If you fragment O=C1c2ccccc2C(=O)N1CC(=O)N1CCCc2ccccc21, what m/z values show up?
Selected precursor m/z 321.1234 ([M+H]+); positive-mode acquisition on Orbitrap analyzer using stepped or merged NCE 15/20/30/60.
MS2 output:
     Ion m/z    Rel. Int.        label
======================================
     160.039          100     C9H6NO2+
     321.123           45  C19H17N2O3+
     134.096           12      C9H12N+
     133.028           10      C8H5O2+
     188.034            9    C10H6NO3+
     146.096            4     C10H12N+
     106.065            3       C7H8N+
